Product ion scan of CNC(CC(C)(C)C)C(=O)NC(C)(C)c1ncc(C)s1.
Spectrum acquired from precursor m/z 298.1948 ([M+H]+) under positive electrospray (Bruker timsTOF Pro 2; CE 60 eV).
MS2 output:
tall, > 30 %: 73.0109 140.0537 [C7H10NS+]. medium, 5–30 %: 100.0220 [C4H6NS+] 112.0218 114.1284 [C7H16N+]. short, ≤ 5 %: 85.0108.
